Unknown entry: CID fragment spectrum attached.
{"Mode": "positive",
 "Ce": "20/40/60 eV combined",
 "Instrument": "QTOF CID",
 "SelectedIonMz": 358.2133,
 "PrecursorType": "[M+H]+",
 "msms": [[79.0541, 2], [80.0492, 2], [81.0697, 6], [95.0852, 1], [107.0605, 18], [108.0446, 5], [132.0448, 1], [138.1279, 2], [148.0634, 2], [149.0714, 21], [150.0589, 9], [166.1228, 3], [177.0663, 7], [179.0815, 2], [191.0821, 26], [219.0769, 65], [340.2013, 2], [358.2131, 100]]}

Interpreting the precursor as [M+H]+ gives M = 358.2133 - 1.0073, i.e. 357.2060 Da.
The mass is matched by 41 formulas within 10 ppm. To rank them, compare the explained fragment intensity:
C20H27N3O3 +2.2 ppm, 95%
C15H28ClN7O +4.6 ppm, 94%
C13H27N9OS +0.3 ppm, 92%
The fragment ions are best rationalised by C20H27N3O3 (delta +2.2 ppm, RDBE 9).
Reading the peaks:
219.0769 C11H11N2O3+, loss of C9H17N
191.0821 C10H11N2O2+, loss of C10H17NO
177.0663 C9H9N2O2+, loss of C11H19NO
149.0714 C8H9N2O+, loss of C12H19NO2
108.0446 C6H6NO+, loss of C14H22N2O2
81.0697 C6H9+, loss of C14H19N3O3
Q: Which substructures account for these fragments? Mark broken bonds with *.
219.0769 *C(=O)c1cc(NC(C)=O)cc(NC(C)=O)c1
191.0821 *c1cc(NC(C)=O)cc(NC(C)=O)c1
81.0697 *C1CCCCC1*
Assigned: N-[3-(decahydroisoquinoline-2-carbonyl)-5-acetamidophenyl]acetamide / C20H27N3O3 / CC(=O)Nc1cc(NC(C)=O)cc(C(=O)N2CCC3CCCCC3C2)c1
